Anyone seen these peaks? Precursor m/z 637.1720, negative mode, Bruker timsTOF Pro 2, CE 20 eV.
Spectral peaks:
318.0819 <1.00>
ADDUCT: [2M-H]-
FORMULA: C13H18FNO5S
PRECURSOR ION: C26H35F2N2O10S2-
FRAGMENTS: 318.0819 C13H17FNO5S-
